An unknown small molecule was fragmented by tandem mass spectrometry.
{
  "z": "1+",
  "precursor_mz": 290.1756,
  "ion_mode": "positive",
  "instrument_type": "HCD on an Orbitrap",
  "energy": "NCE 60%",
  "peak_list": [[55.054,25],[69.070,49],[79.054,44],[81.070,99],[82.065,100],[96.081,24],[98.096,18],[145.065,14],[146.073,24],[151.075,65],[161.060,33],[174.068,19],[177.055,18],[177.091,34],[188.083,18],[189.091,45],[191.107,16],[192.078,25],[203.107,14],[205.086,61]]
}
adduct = [M+H]+
neutral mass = 289.1678
precursor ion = C17H24NO3+
fragments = 205.086 C12H13O3+; 189.091 C12H13O2+; 177.091 C11H13O2+; 151.075 C9H11O2+; 82.065 C5H8N+; 81.070 C6H9+; 79.054 C6H7+; 69.070 C5H9+
formula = C17H23NO3
groups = ketone; methoxy; secondary amine; benzene ring; piperidine
smiles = COc1cc2c(cc1OC)C(=O)C(CC1CCNCC1)C2
